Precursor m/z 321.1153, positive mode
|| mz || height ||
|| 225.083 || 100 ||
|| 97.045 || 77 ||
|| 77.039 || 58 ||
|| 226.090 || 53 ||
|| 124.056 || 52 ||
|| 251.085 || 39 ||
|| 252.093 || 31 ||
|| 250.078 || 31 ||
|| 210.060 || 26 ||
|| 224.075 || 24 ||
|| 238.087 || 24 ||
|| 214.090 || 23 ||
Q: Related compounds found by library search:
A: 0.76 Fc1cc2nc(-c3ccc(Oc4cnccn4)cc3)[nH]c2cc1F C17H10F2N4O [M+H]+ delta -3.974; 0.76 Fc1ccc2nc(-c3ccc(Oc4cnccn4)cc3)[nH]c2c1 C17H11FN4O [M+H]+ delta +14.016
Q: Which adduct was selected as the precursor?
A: [M+H]+
Q: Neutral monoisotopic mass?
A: 320.1073
Q: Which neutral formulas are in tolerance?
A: C18H13FN4O (+2.1 ppm), C16H18FN2O2P (-3.0 ppm), C10H17FN6O3S (+4.2 ppm), C7H22Cl2N8S (+4.7 ppm), C13H19F2N2O3P (-6.6 ppm); 61 CHNOPSFCl formulas within 10 ppm
Q: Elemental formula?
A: C18H13FN4O
Q: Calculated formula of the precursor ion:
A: C18H14FN4O+
Q: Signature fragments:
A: 77.039 = phenyl
Q: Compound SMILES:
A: Cc1cc(F)c2[nH]c(-c3ccc(Oc4cnccn4)cc3)nc2c1
Q: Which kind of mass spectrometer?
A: Bruker timsTOF Pro 2
Q: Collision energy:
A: 60 eV
Q: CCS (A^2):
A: 179.8
